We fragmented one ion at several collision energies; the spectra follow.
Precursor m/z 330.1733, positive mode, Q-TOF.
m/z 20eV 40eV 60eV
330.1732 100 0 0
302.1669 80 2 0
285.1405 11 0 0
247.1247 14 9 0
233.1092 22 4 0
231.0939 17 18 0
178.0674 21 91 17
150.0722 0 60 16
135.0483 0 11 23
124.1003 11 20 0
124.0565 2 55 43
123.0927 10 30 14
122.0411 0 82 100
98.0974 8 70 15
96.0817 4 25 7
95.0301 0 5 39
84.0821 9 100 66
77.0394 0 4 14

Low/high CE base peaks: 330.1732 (C17H21FN5O+) / 122.0411 (C7H5FN+).
ADDUCT: [M+H]+
FRAGMENTS: 178.0674 C10H9FNO+, 150.0722 C9H9FN+, 135.0483 C8H6FN+, 124.0565 C7H7FN+, 122.0411 C7H5FN+, 95.0301 C6H4F+, 84.0821 C5H10N+
FORMULA: C17H20FN5O
SMILES: O=C1C(n2cc(CN3CCCC3)nn2)CCN1c1ccccc1F
